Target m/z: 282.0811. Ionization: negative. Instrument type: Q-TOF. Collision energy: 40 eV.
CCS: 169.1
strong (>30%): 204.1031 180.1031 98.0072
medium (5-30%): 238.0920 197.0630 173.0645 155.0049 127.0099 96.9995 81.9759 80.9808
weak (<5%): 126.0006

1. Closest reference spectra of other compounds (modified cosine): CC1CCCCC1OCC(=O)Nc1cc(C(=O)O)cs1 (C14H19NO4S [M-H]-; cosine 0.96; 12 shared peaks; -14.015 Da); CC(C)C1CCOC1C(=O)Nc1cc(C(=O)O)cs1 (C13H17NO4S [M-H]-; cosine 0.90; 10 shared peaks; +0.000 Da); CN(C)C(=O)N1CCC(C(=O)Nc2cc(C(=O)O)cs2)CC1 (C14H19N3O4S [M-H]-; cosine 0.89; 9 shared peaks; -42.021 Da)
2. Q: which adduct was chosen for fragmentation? [M-H]-
3. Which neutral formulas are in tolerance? C13H17NO4S (+1.9 ppm), C14H18FNS2 (+6.7 ppm), C12H20Cl2FNO (-7.8 ppm), C10H21NO4S2 (-10.0 ppm); 27 CHNOPSFCl formulas within 10 ppm
4. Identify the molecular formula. C13H17NO4S
5. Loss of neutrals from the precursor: CO2 (carbon dioxide) to 238.0920
6. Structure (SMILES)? C(=O)(O)c1csc(NC(=O)COC2CCCCC2)c1
7. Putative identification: 5-[2-(cyclohexyloxy)acetamido]thiophene-3-carboxylic acid
